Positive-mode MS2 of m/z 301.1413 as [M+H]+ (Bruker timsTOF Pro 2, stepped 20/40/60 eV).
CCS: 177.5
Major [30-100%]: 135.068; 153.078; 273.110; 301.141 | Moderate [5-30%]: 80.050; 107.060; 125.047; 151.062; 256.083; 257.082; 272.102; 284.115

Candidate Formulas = C14H16N6O2 (+1.8 ppm), C11H20ClF3N4 (+3.9 ppm), C14H18F6 (+9.2 ppm); 37 CHNOPSFCl formulas within 10 ppm
Formula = C14H16N6O2
Precursor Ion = C14H17N6O2+
Neutral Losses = H3N (ammonia) to 284.115; C2H4 (ethylene) to 273.110; C2H7N (dimethylamine or ethylamine) to 256.083
Rdbe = 10
Smiles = CCNc1n[nH]c(N)c1-c1nc(-c2ccc(OC)cc2)no1
